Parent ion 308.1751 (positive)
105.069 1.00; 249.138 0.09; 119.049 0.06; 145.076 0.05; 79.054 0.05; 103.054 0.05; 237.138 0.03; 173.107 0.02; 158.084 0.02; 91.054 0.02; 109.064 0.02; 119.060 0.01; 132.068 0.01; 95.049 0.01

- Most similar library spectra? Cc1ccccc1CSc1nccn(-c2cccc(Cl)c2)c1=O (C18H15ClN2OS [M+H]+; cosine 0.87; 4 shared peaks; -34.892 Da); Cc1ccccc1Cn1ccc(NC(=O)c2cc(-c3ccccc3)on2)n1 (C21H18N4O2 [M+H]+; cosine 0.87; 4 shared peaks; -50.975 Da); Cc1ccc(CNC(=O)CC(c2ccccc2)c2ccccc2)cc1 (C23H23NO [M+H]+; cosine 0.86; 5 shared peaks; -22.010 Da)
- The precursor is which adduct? [M+H]+
- From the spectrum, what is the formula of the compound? C19H21N3O
- Precursor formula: C19H22N3O+
- What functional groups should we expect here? amide, benzene ring, imidazole
- 2D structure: CC(=O)NCCc1nc2ccccc2n1CCc1ccccc1
- Instrument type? Orbitrap ID-X
- CE: NCE 60
